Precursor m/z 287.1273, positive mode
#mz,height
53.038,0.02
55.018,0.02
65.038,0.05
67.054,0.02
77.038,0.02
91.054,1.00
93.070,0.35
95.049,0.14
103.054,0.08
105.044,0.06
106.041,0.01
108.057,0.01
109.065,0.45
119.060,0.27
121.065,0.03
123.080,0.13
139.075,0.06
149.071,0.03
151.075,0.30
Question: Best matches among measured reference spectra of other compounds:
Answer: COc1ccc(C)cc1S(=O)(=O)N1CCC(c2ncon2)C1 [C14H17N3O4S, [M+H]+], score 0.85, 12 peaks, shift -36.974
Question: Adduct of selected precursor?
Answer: [M+H]+
Question: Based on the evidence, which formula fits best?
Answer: C17H18O4
Question: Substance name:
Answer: Cochinchinenin A
Question: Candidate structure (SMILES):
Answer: COc1cccc(OC)c1CCC(=O)c1ccc(O)cc1
Question: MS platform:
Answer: Orbitrap ID-X
Question: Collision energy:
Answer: NCE 60
